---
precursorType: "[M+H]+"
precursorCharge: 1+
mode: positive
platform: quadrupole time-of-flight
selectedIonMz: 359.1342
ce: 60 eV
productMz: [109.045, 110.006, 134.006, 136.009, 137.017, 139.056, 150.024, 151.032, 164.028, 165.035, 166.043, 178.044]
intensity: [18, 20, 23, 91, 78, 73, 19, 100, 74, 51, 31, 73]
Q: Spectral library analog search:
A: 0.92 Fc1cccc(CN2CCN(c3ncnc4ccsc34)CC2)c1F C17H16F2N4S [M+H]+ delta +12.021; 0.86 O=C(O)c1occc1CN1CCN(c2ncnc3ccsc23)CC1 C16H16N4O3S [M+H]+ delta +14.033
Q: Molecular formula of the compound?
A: C18H19FN4OS
Q: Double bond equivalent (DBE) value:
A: 11
Q: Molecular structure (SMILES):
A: OCc1ccc(F)c(CN2CCN(c3ncnc4ccsc34)CC2)c1
